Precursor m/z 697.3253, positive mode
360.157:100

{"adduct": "[2M+Na]+", "neutral_mass": "337.1678", "formula": "C21H23NO3", "instrument": "Bruker timsTOF Pro 2", "collision_energy": "40 eV", "ccs": "249.3"}
